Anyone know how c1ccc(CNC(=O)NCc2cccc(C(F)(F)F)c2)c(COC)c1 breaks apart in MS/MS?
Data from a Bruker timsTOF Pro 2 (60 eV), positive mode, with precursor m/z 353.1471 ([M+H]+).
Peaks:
77.039,381 (C6H5+) / 91.054,707 (C7H7+) / 93.070,999 (C7H9+) / 103.054,71 (C8H7+) / 105.070,316 (C8H9+) / 109.045,190 (C7H6F+) / 120.082,896 / 159.042,439 (C8H6F3+)
